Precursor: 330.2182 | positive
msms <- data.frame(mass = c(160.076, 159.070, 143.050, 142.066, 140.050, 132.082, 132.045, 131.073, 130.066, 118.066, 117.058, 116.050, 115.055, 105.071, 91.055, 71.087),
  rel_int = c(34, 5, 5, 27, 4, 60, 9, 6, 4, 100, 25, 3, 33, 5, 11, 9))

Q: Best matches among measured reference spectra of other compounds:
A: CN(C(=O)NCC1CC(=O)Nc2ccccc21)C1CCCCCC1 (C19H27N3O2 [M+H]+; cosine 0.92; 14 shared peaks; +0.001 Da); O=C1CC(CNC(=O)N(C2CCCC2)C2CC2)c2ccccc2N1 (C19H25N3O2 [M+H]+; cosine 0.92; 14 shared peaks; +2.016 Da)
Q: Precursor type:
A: [M+H]+
Q: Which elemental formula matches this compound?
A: C19H27N3O2
Q: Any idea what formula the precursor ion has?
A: C19H28N3O2+
Q: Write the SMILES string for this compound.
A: c1cccc2c1NC(=O)CC2CNC(=O)N(C1CC1)C(C)C(C)C
Q: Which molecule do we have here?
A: 3-cyclopropyl-3-(3-methylbutan-2-yl)-1-[(2-oxo-1,2,3,4-tetrahydroquinolin-4-yl)methyl]urea
Q: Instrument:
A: Bruker timsTOF Pro 2
Q: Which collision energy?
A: 60 eV
Q: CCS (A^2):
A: 180.2
